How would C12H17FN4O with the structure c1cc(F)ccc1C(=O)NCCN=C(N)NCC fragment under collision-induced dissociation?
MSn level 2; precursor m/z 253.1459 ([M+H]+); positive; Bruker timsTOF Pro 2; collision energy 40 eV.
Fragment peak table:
123.025 999 C7H4FO+
95.030 385 C6H4F+
123.070 79
Ion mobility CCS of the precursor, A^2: 160.8
